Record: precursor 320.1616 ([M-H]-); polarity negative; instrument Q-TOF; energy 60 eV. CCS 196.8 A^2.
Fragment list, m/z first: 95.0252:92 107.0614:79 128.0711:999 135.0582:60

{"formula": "C16H23N3O4", "groups": "carboxylic acid, amide, piperidine", "smiles": "O=C(O)C1CCCCN1C(=O)CCc1nc(C2CCCC2)no1"}
